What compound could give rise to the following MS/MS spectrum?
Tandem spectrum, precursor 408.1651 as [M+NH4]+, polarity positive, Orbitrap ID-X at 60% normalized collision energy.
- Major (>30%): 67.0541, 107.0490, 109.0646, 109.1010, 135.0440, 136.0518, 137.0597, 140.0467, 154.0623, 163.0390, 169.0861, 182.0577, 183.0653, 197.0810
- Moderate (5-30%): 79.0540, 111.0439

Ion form [M+NH4]+; neutral M computed as 408.1651 - 18.0338 = 390.1313.
Exam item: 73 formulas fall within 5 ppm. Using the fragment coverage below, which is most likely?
C18H24F2O5S +0.1 ppm, 100%
C20H22O8 -0.5 ppm, 100%
C15H23ClN4O6 +1.7 ppm, 94%
C14H23N4O7P +2.1 ppm, 100%
C13H22N6O6S -2.3 ppm, 100%
Coverage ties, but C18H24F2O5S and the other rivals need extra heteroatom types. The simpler C20H22O8 is right (-0.5 ppm; RDBE 10).
Fragment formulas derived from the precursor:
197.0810 C10H13O4+, loss of C10H13NO4
182.0577 C9H10O4+, loss of C11H16NO4
163.0390 C9H7O3+, loss of C11H19NO5
154.0623 C8H10O3+, loss of C12H16NO5
140.0467 C7H8O3+, loss of C13H18NO5
137.0597 C8H9O2+, loss of C12H17NO6
136.0518 C8H8O2+, loss of C12H18NO6
135.0440 C8H7O2+, loss of C12H19NO6
107.0490 C7H7O+, loss of C13H19NO7; hydroxybenzyl
Rough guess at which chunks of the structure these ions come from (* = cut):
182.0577 *Oc1c(*)cc(OC)c(OC)c1OC
Pathway/superclass/class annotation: Shikimates and Phenylpropanoids / Lignans
Structure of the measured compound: Abruquinone b, C20H22O8, COC1=C(OC)C(=O)C(C2COc3c(cc(OC)c(OC)c3OC)C2)=CC1=O.
